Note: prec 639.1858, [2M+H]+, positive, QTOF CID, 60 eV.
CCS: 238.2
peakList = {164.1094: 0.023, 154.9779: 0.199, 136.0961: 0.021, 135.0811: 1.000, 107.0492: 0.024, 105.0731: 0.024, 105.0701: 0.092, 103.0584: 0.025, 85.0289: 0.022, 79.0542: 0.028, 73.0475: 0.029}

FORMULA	C16H17NO4S
FRAGMENTS	154.9779 C6H3O3S+; 135.0811 C9H11O+; 105.0701 C8H9+
GROUPS	carboxylic acid; amide; methoxy; benzene ring; thiophene
SMILES	COc1ccccc1CCN(C)C(=O)c1ccc(C(=O)O)s1
NAME	5-{[2-(2-methoxyphenyl)ethyl](methyl)carbamoyl}thiophene-2-carboxylic acid
